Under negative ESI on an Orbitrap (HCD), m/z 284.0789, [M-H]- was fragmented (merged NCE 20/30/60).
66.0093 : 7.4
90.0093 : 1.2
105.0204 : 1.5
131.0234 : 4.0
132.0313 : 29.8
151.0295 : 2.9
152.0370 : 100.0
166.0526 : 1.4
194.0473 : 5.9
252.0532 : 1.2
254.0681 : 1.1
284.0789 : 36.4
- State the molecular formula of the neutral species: C10H12FN5O4
- Superclass/class: Nucleosides, nucleotides, and analogues > Purine nucleosides
- Proposed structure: Nc1nc(F)nc2c1ncn2C1OC(CO)C(O)C1O
- Name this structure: Fludarabine
